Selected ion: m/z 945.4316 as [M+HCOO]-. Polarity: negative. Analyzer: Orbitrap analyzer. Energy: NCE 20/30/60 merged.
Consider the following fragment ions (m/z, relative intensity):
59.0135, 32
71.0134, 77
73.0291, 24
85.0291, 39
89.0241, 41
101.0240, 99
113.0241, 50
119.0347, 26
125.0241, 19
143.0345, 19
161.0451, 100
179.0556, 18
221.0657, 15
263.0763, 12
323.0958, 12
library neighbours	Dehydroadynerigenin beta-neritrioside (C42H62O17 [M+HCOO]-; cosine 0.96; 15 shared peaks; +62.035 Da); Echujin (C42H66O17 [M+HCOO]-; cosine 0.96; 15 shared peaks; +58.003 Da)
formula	C44H68O19
class	Steroid lactones
np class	Terpenoids > Steroids > Cardenolides
groups	ester, lactone, alcohol, methoxy, glycoside, steroid-type tetracycle
smiles	COC1CC(OC2CCC3(C)C(CCC4C3CCC3(C)C(C5=CC(=O)OC5)C(OC(C)=O)CC43O)C2)OC(C)C1OC1OC(COC2OC(CO)C(O)C(O)C2O)C(O)C(O)C1O
name	challenge-055
main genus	Nerium
